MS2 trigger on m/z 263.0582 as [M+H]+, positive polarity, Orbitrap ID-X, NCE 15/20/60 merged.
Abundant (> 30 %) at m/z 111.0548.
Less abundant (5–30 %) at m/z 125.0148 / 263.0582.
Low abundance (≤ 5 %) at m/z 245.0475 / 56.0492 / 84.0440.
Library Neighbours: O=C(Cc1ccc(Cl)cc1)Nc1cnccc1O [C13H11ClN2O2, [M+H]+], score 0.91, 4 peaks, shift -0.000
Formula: C13H11ClN2O2
Smiles: O=C(Cc1cccc(Cl)c1)Nc1c[nH]ccc1=O
